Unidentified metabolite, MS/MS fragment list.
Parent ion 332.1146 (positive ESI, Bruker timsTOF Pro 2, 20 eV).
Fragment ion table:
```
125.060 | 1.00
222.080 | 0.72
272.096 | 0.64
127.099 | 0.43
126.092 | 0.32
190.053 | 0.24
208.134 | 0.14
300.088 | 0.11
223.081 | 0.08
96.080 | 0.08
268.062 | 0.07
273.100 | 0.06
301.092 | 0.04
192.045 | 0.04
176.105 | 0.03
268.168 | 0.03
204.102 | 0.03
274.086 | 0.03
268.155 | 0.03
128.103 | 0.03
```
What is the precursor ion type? [M+H]+. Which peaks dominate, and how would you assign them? 272.096 C12H18NO4S+, 222.080 C8H16NO4S+, 125.060 C7H9O2+. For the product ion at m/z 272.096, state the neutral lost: C2H4O2. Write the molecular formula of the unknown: C14H21NO6S. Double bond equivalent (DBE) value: 5. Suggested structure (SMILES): COCC1(C(=O)OC)CCCCN1S(=O)(=O)c1ccc(C)o1. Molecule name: methyl 2-(methoxymethyl)-1-[(5-methylfuran-2-yl)sulfonyl]piperidine-2-carboxylate.
